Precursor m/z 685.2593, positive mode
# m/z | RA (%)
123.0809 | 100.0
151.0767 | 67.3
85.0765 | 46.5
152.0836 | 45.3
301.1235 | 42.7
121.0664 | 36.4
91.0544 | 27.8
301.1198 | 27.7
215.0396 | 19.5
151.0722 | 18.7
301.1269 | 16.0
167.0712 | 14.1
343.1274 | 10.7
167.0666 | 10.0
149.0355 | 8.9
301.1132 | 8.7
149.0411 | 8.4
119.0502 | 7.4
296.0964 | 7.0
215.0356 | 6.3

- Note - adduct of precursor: [2M+H]+
- What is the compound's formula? C15H22N2O5S
- Determine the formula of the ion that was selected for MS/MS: C30H45N4O10S2+
- Assign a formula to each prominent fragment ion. 123.0809 C8H11O+; 91.0544 C7H7+; 85.0765 C4H9N2+
- Canonical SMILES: COc1cc(S(=O)(=O)N2CCN(C(C)=O)CC2)c(OC)cc1C
- What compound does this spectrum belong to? 1-[4-(2,5-dimethoxy-4-methylbenzenesulfonyl)piperazin-1-yl]ethan-1-one
- Instrument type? Bruker timsTOF Pro 2
- Collision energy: 60 eV
- Collision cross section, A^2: 255.5
